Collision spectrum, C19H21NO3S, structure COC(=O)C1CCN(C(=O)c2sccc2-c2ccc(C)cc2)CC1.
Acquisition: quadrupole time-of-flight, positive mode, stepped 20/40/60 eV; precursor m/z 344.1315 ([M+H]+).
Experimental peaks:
128.0631:5 129.0708:20 158.0196:4[C10H6S+] 171.0274:3[C11H7S+] 172.0347:3[C11H8S+] 173.0431:32[C11H9S+] 201.0384:100[C12H9OS+] 344.1325:10[C19H22NO3S+]
CCS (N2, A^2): 178.7
